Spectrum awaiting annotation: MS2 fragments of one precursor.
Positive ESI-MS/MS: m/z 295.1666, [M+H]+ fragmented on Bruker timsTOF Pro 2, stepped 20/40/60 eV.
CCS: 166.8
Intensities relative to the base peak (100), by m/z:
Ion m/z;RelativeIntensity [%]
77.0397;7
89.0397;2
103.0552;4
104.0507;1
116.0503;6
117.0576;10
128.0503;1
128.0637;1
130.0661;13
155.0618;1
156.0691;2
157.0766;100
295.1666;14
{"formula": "C16H18N6", "smiles": "c1ccc(-n2ccc(CNC3CCc4ncnn4C3)n2)cc1", "name": "N-[(1-phenyl-1H-pyrazol-3-yl)methyl]-5H,6H,7H,8H-[1,2,4]triazolo[1,5-a]pyridin-6-amine"}
